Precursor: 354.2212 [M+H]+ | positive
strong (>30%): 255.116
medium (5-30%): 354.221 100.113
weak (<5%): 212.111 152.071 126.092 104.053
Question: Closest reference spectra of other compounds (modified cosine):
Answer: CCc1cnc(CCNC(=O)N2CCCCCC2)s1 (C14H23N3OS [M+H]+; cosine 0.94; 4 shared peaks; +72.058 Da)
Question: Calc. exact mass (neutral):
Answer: 353.2137
Question: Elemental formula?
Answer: C18H31N3O2S
Question: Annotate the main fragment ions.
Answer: 255.116 C12H19N2O2S+; 100.113 C6H14N+
Question: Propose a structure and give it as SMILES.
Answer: CC1CCN(C(=O)NC2CCC(C(=O)N3CCSCC3)CC2)CC1
Question: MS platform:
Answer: Bruker timsTOF Pro 2
Question: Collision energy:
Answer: 20 eV
Question: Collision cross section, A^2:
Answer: 191.8
